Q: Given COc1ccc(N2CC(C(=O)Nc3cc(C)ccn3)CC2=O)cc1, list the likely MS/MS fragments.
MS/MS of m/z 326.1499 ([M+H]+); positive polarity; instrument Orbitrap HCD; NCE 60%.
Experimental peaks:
55.018 23 C3H3O+
81.033 29 C5H5O+
108.057 78 C7H8O+
109.076 276 C6H9N2+
110.060 265
121.052 71 C7H7NO+
121.076 66 C7H9N2+
136.076 952 C8H10NO+
145.076 660 C9H9N2+
163.087 999 C9H11N2O+
175.087 36 C10H11N2O+
191.081 136 C10H11N2O2+
